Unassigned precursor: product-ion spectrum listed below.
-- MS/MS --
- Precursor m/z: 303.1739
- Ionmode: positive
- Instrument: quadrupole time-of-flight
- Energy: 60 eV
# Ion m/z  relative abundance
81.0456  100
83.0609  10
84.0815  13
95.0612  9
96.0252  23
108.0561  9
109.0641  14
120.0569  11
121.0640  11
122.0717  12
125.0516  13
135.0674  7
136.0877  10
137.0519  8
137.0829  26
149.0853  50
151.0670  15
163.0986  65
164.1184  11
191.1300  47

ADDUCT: [M+H]+
FORMULA: C15H19FN6
SMILES: CNc1cc(N2CCCC2CNc2ccc(F)cn2)ncn1
